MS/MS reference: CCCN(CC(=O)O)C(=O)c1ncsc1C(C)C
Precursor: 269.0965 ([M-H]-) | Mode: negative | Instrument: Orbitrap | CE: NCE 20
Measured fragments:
ions = [(57.9752, 13), (99.0269, 34), (152.0169, 48, "C7H6NOS-"), (183.0590, 9, "C8H11N2OS-"), (191.1183, 15), (210.0825, 18, "C10H14N2OS-"), (225.1059, 100, "C11H17N2OS-"), (269.0958, 99, "C12H17N2O3S-")]
